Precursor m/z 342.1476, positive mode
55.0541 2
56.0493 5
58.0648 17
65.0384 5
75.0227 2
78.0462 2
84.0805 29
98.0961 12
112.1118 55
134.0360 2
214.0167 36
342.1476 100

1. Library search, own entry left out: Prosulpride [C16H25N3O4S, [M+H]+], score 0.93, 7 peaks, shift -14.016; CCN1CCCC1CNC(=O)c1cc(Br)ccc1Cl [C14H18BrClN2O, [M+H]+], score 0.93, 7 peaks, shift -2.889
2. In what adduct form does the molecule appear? [M+H]+
3. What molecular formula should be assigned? C15H23N3O4S
4. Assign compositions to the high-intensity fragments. 214.0167 C8H8NO4S+; 112.1118 C7H14N+; 98.0961 C6H12N+; 84.0805 C5H10N+; 58.0648 C3H8N+
5. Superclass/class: Benzenesulfonamides
6. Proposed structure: CCN1CCCC1CNC(=O)c1cc(S(N)(=O)=O)ccc1OC
7. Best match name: Levosulpiride
8. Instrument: Orbitrap ID-X, MSn scans merged into one pseudo-MS2
9. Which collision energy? NCE 15/20/40/45/60 merged
